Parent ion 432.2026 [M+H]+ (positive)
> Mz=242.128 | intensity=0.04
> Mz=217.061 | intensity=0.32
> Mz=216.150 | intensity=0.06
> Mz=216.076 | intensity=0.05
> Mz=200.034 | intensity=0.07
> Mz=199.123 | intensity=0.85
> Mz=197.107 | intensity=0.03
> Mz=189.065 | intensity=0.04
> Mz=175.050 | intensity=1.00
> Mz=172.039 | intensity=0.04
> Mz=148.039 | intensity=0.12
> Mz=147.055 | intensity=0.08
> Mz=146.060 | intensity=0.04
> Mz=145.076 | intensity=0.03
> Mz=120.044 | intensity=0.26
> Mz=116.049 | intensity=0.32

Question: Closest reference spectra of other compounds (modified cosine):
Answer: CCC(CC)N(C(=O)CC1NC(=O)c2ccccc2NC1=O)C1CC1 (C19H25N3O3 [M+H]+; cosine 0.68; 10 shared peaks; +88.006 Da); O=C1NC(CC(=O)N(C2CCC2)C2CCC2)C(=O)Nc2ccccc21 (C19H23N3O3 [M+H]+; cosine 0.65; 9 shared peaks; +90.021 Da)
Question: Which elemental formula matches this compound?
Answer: C24H25N5O3
Question: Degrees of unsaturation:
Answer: 15
Question: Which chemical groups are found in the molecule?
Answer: amide, lactam, tertiary amine, nitrile, benzene ring, piperidine
Question: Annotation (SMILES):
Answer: N#Cc1ccc(CN2CCC(NC(=O)CC3NC(=O)c4ccccc4NC3=O)CC2)cc1
Question: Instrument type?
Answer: Orbitrap ID-X
Question: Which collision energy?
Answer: 45% (normalized)
